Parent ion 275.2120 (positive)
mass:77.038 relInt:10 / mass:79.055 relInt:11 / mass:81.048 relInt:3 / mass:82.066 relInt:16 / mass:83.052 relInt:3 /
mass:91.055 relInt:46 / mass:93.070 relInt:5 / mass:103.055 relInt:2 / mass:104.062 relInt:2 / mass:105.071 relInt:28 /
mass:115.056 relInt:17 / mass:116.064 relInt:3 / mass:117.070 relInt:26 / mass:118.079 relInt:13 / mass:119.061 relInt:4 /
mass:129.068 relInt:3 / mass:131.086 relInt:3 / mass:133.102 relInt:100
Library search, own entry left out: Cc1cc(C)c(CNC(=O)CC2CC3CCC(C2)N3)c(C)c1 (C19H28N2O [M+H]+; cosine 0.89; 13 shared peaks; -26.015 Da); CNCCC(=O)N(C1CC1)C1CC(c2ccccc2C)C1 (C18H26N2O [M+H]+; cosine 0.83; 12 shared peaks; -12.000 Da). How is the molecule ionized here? [M+H]+. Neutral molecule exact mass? 274.2045. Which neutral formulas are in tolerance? C17H26N2O (+0.8 ppm), C15H31O2P (-5.3 ppm), C10H23FN8 (+6.4 ppm); 5 CHNOPSFCl formulas within 10 ppm. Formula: C17H26N2O. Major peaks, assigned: 133.102 C10H13+; 117.070 C9H9+; 115.056 C9H7+; 105.071 C8H9+; 91.055 C7H7+. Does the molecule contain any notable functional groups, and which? amide, secondary amine, benzene ring, piperidine. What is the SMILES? Cc1cc(C)c(CNC(=O)CC2CCNCC2)c(C)c1. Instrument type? Bruker timsTOF Pro 2. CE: 60 eV. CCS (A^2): 173.1.
